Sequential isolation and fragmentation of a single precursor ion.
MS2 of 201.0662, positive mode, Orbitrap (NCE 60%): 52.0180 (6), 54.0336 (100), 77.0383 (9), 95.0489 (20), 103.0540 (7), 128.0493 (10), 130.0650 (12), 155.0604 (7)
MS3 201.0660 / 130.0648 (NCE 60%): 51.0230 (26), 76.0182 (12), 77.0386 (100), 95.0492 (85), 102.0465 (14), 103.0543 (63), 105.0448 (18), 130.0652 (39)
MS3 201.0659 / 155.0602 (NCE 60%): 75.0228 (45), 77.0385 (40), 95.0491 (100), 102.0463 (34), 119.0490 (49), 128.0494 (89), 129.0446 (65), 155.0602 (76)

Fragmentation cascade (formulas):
C11H9N2O2+, minus CH2O2 gives C10H7N2+
{"adduct": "[M+H]+", "formula": "C11H8N2O2", "smiles": "O=C(O)c1cnnc(-c2ccccc2)c1"}
